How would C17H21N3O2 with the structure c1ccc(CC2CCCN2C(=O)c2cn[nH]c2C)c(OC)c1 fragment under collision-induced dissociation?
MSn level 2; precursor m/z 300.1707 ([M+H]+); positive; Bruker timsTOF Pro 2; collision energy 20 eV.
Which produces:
mz,intensity
109.0398,26
121.0651,3
192.1391,100
218.1182,8
300.1712,29
